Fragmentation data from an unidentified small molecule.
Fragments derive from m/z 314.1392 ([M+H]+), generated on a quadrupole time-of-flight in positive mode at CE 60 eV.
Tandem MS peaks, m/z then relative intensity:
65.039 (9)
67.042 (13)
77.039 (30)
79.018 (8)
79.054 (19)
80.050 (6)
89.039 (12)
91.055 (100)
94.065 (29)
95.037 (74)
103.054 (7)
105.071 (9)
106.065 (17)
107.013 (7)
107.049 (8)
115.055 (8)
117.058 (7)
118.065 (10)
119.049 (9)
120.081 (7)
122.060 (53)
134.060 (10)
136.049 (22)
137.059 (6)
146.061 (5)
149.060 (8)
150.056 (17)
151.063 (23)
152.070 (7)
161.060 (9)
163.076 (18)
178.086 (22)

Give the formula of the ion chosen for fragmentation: C18H20NO4+. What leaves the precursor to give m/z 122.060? C11H12O3. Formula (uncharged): C18H19NO4. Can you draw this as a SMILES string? Cc1ccc(OC(C)C(=O)Nc2ccc3c(c2)OCCO3)cc1.
